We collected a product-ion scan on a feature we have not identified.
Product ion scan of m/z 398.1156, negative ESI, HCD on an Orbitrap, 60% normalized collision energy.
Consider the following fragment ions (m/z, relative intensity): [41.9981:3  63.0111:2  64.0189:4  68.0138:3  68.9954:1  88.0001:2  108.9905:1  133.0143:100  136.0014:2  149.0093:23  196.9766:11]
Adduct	[M-H]-
Formula	C18H20F3N3O2S
Smiles	Cc1ccc2c(c1)C1CN(C)CCC1N2S(=O)(=O)c1c[nH]c(C(F)(F)F)c1
